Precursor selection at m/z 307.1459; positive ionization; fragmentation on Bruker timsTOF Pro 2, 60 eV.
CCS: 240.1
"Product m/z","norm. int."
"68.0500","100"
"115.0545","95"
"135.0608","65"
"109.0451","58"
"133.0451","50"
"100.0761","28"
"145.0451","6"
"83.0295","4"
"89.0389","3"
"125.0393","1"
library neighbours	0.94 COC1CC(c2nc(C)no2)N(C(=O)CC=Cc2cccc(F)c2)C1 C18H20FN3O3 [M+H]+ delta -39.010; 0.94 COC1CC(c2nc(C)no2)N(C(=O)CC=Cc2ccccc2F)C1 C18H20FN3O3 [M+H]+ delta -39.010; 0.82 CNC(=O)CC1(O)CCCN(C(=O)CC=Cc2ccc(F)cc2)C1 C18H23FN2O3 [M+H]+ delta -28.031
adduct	[M+H]+
formula	C16H19FN2O3
smiles	COC1CC(C(N)=O)N(C(=O)CC=Cc2ccc(F)cc2)C1
